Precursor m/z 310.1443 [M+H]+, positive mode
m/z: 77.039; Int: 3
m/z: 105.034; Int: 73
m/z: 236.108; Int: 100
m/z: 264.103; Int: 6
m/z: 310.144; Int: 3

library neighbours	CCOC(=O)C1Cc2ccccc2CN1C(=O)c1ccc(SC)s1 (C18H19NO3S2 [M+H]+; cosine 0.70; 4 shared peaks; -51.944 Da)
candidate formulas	C13H25Cl2N3O (-1.4 ppm), C19H19NO3 (+1.7 ppm), C17H21F2NS (+2.4 ppm), C9H17F6N5 (-5.8 ppm), C14H25F2NS2 (-8.5 ppm); 31 CHNOPSFCl formulas within 10 ppm
formula	C19H19NO3
fragments	264.103 C17H14NO2+; 236.108 C16H14NO+; 105.034 C7H5O+
rdbe	11
smiles	CCOC(=O)C1(NC(=O)c2ccccc2)Cc2ccccc2C1
instrument	Bruker timsTOF Pro 2
collision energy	20 eV
ccs	170.0
